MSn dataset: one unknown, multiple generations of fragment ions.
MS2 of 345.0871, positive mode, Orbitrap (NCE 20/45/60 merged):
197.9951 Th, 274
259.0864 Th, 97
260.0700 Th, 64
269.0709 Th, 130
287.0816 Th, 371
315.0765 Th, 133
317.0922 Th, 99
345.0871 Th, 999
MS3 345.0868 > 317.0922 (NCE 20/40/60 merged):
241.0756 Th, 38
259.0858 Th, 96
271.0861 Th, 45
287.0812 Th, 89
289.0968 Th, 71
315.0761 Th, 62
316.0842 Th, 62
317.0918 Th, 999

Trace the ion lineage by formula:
C20H13N2O4+ -(CO)-> C19H13N2O3+
1. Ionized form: [M+H]+
2. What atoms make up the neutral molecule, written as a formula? C20H12N2O4
3. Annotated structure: N#Cc1c(-c2ccc3c(c2)OCO3)c2c([nH]c1=O)-c1ccccc1OC2
